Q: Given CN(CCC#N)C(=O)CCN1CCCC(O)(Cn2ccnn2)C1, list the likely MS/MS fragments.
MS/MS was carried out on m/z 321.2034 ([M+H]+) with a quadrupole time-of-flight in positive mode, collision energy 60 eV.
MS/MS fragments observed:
intense, >30%: 110.0966 [C7H12N+],96.0813 [C6H10N+],98.0603 [C5H8NO+],111.0556 [C5H7N2O+],112.0760 [C6H10NO+],126.0917 [C7H12NO+]
moderate, 5-30%: 84.0812 [C5H10N+],94.0654 [C6H8N+],98.0974 [C6H12N+],139.0867 [C7H11N2O+],108.0814 [C7H10N+],80.0497 [C5H6N+],70.0655 [C4H8N+],109.0885 [C7H11N+],82.0651 [C5H8N+],83.0245,81.0577 [C5H7N+],97.0765 [C5H9N2+],149.1075 [C9H13N2+],79.0547 [C6H7+]
